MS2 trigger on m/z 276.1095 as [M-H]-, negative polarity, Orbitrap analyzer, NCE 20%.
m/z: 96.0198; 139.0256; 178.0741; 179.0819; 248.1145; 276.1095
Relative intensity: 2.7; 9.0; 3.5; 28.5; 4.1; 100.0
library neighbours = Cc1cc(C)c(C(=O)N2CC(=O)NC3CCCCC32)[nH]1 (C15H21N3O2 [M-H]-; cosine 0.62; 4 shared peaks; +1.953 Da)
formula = C12H15N5O3
smiles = O=C(NCc1nc(=O)[nH][nH]1)c1coc(C2CCCC2)n1
